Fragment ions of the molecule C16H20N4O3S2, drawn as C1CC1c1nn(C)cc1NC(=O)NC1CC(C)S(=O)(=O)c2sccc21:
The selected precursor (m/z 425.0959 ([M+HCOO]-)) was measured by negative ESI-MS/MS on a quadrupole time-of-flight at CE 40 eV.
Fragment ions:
strong (>30%): 146.958 [C4H3O2S2-] 82.997 [C4H3S-] 152.054 [C8H10NS-] 178.033 [C9H8NOS-]
medium (5-30%): 198.989 [C8H7O2S2-] 136.087 [C7H10N3-] 241.995 [C9H8NO3S2-] 162.067 [C8H8N3O-] 144.045 135.027 [C8H7S-]
weak (<5%): 136.092 163.014 68.051 [C4H6N-] 95.026 121.064
CCS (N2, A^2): 202.2
